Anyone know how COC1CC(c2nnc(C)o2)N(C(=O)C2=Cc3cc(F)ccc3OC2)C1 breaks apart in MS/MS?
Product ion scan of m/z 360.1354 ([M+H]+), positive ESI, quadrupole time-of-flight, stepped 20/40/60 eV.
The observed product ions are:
mz:
101.0392, 121.0455, 133.0457, 149.0405, 177.0354, 276.1032, 360.1356
Abund:
80, 21, 226, 434, 999, 45, 69
ann:
-, C8H6F+, C9H6F+, C9H6FO+, C10H6FO2+, C15H15FNO3+, C18H19FN3O4+
